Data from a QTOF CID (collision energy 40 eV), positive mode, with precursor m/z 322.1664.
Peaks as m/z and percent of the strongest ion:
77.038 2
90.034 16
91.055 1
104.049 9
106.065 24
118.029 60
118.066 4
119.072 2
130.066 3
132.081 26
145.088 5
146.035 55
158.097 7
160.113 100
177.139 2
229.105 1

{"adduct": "[M+H]+", "neutral_mass": "321.1590", "formula": "C18H19N5O", "precursor_ion": "C18H20N5O+", "groups": "amide; aniline nitrogen; benzene ring; piperidine", "smiles": "O=C(NC1CCN(c2ccccc2)CC1)c1ccc2[nH]nnc2c1"}
